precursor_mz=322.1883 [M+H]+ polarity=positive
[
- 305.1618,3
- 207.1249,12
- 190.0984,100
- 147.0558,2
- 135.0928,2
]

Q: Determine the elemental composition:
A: C15H23N5O3
Q: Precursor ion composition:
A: C15H24N5O3+
Q: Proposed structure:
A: NC(=O)c1cc(C2CCCN(CC(=O)N3CCOCC3)C2)n[nH]1
Q: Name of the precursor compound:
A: 3-{1-[2-(morpholin-4-yl)-2-oxoethyl]piperidin-3-yl}-1H-pyrazole-5-carboxamide
Q: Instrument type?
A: Bruker timsTOF Pro 2
Q: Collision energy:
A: 40 eV
Q: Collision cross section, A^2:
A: 183.0
